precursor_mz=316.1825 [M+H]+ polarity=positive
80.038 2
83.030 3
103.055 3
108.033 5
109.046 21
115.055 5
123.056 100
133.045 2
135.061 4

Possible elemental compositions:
C10H24ClF2N7 (+0.8 ppm), C18H22FN3O (+1.7 ppm), C8H20F3N9O (+3.0 ppm), C10H26FN5O3S (+3.8 ppm); 22 CHNOPSFCl formulas within 10 ppm
Molecular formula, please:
C18H22FN3O
Diagnostic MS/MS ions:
109.046 = fluorobenzyl
Top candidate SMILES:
c1c(CC)n[nH]c1C(=O)N1CCCC1(C)Cc1cccc(F)c1
Instrument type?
Bruker timsTOF Pro 2
Which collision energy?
60 eV
CCS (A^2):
173.1
